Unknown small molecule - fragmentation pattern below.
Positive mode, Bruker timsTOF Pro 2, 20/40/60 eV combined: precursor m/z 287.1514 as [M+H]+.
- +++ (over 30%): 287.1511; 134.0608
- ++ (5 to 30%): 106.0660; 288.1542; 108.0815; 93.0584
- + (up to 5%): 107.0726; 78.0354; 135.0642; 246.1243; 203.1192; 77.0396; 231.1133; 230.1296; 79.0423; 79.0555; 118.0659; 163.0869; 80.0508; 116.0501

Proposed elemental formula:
C15H18N4O2
SMILES:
CCc1cnccc1C(=O)N1CCC(c2nc(C)no2)C1
